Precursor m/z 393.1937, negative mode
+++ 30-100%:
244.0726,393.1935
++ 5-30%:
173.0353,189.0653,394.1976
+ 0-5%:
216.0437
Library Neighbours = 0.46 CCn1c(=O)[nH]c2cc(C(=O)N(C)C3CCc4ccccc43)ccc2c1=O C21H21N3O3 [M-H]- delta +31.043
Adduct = [M-H]-
Candidate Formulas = C22H26N4O3 (+1.2 ppm), C17H27ClN8O (+3.4 ppm), C15H23FN10O2 (+5.1 ppm); 70 CHNOPSFCl formulas within 10 ppm
Formula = C22H26N4O3
Fragments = 244.0726 C12H10N3O3-; 189.0653 C10H9N2O2-; 173.0353 C9H5N2O2-
Smiles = NC(CNC(=O)c1ccc2c(=O)n(CC)c(=O)[nH]c2c1)c1ccc(C(C)C)cc1
Instrument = Bruker timsTOF Pro 2
Collision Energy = stepped 20/40/60 eV
Ccs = 215.5
